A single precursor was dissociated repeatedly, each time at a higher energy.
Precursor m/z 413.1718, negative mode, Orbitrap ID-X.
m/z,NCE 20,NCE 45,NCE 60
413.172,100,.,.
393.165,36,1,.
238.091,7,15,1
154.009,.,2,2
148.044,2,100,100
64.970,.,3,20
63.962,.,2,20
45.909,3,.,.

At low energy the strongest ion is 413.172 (C20H27F2N2O3S-), but at high energy 148.044 (C5H10NO2S-) outgrows it.
Question: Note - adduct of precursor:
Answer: [M-H]-
Question: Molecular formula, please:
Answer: C20H28F2N2O3S
Question: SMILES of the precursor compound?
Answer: Cc1ccc(S(=O)(=O)N2CCCCC2)cc1C(=O)NCC1CCC(F)(F)CC1
